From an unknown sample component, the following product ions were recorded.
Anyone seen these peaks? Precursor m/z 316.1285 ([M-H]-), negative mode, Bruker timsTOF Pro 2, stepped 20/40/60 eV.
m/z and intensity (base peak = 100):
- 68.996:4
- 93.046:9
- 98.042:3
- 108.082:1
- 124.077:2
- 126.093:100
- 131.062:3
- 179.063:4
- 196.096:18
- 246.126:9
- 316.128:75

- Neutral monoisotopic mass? 317.1351
- What's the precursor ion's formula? C14H17F3N3O2-
- Which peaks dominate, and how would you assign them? 246.126 C13H16N3O2-; 196.096 C8H13F3NO-; 126.093 C7H12NO-; 93.046 C5H5N2-; 68.996 CF3-
- Assigned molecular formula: C14H18F3N3O2
- Unsaturation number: 6
- Canonical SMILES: CC1(C)CN(C(=O)Nc2cccnc2)CC(C)(C(F)(F)F)O1
